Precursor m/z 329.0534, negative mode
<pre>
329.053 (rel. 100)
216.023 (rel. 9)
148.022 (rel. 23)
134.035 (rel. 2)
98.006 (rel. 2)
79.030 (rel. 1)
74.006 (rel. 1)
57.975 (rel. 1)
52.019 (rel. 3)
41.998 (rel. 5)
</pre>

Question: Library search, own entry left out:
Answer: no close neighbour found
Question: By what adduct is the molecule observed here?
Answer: [M-H]-
Question: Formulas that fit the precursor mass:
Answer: C15H14N4OS2 (-0.7 ppm), C7H7F5N8O2 (-1.6 ppm), C12H18ClF2O4P (+2.3 ppm); 50 CHNOPSFCl formulas within 5 ppm
Question: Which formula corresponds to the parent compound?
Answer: C15H14N4OS2
Question: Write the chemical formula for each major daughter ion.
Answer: 148.022 C8H6NS-; 41.998 CNO-
Question: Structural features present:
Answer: amide, thioether, benzene ring, pyrazole, thiazole
Question: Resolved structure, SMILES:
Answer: Cc1nc2ccc(C(=O)Nc3c4c(nn3C)CSC4)cc2s1
Question: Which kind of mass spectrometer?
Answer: Orbitrap ID-X
Question: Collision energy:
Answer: merged NCE 20/60
